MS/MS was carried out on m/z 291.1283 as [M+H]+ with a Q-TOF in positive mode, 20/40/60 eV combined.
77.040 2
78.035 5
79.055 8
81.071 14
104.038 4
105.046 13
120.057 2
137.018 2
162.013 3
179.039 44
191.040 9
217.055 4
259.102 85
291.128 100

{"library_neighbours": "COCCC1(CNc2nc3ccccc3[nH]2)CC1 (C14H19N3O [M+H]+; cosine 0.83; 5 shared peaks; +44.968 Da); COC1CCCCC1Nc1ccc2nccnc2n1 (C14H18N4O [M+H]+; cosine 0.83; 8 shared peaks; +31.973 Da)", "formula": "C14H18N4OS", "precursor_ion": "C14H19N4OS+", "neutral_losses": "CH4O (methanol) to 259.102", "smiles": "COC1CCCCC1Nc1nnc(-c2ccccn2)s1"}
